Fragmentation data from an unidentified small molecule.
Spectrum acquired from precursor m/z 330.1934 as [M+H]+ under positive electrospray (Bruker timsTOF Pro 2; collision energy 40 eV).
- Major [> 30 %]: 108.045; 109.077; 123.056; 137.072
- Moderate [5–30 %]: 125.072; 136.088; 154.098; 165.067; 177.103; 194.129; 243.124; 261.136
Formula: C17H23N5O2
Smiles: Cc1cc(C)n(CC(=O)NCc2ccncc2OC2CCNC2)n1
